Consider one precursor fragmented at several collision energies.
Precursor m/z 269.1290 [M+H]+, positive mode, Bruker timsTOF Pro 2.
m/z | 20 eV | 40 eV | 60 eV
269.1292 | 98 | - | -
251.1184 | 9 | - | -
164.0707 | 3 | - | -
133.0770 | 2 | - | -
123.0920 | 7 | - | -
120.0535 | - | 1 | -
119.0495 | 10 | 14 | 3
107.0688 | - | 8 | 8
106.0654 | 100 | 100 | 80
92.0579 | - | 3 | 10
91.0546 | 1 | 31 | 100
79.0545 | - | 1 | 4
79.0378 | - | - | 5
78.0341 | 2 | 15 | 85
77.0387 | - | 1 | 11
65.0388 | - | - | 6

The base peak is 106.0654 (C7H8N+) when the collision energy is low and 91.0546 (C7H7+) when it is high.
{"fragments": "119.0495 C8H7O+; 106.0654 C7H8N+; 91.0546 C7H7+; 78.0341 C5H4N+; 77.0387 C6H5+", "formula": "C16H16N2O2", "smiles": "c1cccc2c1CC(C(=O)NC(C)c1ccccn1)O2"}
